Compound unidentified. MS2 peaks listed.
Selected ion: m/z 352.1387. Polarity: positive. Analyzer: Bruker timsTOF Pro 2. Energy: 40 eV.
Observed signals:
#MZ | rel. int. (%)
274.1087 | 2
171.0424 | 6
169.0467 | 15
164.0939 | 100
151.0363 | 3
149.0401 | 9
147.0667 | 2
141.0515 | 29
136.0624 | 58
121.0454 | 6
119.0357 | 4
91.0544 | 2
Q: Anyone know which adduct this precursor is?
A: [M+H]+
Q: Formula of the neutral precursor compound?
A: C16H16F3N5O
Q: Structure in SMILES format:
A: CCn1cnc2c(NC(CO)c3cccc(C(F)(F)F)c3)ncnc21
